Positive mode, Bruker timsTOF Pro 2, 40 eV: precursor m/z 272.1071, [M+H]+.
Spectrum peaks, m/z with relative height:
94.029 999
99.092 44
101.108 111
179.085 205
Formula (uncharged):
C11H17N3O3S
Canonical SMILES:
CS(=O)(=O)N1CCCN(C(=O)c2cc[nH]c2)CC1
